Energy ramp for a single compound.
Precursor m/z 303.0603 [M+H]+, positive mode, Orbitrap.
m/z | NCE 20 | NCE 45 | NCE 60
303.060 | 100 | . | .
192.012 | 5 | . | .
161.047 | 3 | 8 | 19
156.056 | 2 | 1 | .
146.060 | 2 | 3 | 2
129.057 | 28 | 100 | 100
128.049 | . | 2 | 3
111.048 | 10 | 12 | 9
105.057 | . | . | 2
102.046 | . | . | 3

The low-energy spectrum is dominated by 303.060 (C15H12FN2O2S+), the high-energy spectrum by 129.057 (C9H7N+).
Question: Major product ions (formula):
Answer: 129.057 C9H7N+
Question: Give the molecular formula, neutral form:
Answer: C15H11FN2O2S
Question: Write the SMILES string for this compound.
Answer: O=S(=O)(Nc1cccc(F)c1)c1ccc2ncccc2c1
